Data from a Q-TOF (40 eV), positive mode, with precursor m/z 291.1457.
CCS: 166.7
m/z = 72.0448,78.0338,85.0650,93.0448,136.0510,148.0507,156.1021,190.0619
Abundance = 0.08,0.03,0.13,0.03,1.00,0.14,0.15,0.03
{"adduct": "[M+H]+", "neutral_mass": "290.1379", "formula": "C14H18N4O3", "smiles": "CC1(NC(=O)CCn2nc3ccccn3c2=O)CCOC1", "name": "N-(3-methyloxolan-3-yl)-3-{3-oxo-2H,3H-[1,2,4]triazolo[4,3-a]pyridin-2-yl}propanamide"}
